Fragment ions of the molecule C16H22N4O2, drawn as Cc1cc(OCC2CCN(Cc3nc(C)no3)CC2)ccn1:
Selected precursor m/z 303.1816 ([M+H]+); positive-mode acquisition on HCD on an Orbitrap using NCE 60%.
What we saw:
42.0337;0.03 "C2H4N+"
55.0540;0.05 "C4H7+"
69.0444;0.61 "C3H5N2+"
81.0695;0.03 "C6H9+"
82.0648;0.10 "C5H8N+"
98.0961;0.05 "C6H12N+"
108.0805;0.02 "C7H10N+"
110.0961;0.40 "C7H12N+"
137.1072;0.04
138.0911;0.09 "C8H12NO+"
153.1021;0.02 "C8H13N2O+"
194.1288;1.00 "C10H16N3O+"
